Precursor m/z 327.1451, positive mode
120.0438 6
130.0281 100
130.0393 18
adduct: [M+H]+
candidate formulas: C17H18N4O3 (-0.2 ppm), C9H19F5N4O3 (+0.3 ppm), C9H22N6O5S (+1.8 ppm), C10H18N10OS (-2.3 ppm), C12H18F4N4O2 (+3.8 ppm); 23 CHNOPSFCl formulas within 5 ppm
formula: C17H18N4O3
fragments: 130.0281 C8H4NO+; 120.0438 C7H6NO+
smiles: Cc1noc(COC2CCCN(C(=O)c3ccc(C#N)cc3)C2)n1
name: 4-{3-[(3-METHYL-1,2,4-OXADIAZOL-5-YL)METHOXY]PIPERIDINE-1-CARBONYL}BENZONITRILE
instrument: Orbitrap ID-X
collision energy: 60% (normalized)
